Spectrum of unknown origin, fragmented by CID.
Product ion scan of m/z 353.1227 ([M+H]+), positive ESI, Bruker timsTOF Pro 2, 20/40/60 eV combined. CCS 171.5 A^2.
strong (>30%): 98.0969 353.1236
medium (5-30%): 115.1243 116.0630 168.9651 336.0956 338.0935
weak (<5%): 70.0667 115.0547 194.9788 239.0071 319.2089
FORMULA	C17H25BrN2O
SMILES	CC1CC(N)CCN1C(=O)CCCCc1ccc(Br)cc1
